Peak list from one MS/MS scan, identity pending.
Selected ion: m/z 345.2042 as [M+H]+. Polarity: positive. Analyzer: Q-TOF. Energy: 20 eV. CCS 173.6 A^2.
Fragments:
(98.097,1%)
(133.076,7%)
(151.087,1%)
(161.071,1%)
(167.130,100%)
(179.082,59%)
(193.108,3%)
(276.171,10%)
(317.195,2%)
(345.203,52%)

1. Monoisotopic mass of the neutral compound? 344.1961
2. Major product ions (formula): 276.171 C15H22N3O2+; 193.108 C9H13N4O+; 179.082 C9H11N2O2+; 167.130 C8H15N4+; 133.076 C8H9N2+
3. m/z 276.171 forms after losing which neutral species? C2H3N3
4. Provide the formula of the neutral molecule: C17H24N6O2
5. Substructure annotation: amide, piperidine, pyrazole
6. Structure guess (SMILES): O=C(c1c[nH]nc1C1CCOCC1)N1CCCC(Cn2ccnn2)C1
